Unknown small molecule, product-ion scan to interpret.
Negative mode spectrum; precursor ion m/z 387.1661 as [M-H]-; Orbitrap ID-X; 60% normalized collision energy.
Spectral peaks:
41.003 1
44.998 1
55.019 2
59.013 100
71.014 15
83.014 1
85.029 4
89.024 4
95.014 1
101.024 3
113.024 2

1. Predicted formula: C18H28O9
2. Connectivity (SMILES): O=C(O)CC1CCC(=O)C1CC=CCCOC1OC(CO)C(O)C(O)C1O
